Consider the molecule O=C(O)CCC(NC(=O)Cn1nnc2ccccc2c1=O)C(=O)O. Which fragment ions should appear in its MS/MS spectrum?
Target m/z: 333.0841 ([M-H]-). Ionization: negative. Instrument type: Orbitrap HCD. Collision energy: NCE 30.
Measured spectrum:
dominant [>30%]: 146.0457 [C5H8NO4-] 132.0452 128.0350 [C5H6NO3-] 146.0352 [C7H4N3O-] 160.0400 41.9982 [CNO-] 100.0401 [C4H6NO2-] 133.0404
